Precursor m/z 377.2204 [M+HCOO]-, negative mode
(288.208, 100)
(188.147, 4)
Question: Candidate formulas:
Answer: C16H33N2O3P (-2.1 ppm), C18H28N4O2 (+2.9 ppm), C18H36OS2 (+4.3 ppm), C11H25FN10O (+7.6 ppm); 14 CHNOPSFCl formulas within 10 ppm
Question: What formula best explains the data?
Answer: C18H28N4O2
Question: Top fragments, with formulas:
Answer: 288.208 C17H26N3O-
Question: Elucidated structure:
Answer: CC(NC(N)=O)C(=O)NCc1ccc(CN2CCCCCC2)cc1
Question: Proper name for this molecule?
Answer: N-({4-[(azepan-1-yl)methyl]phenyl}methyl)-2-(carbamoylamino)propanamide
Question: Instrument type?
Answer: Bruker timsTOF Pro 2
Question: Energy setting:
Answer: 40 eV
Question: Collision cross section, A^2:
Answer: 202.1
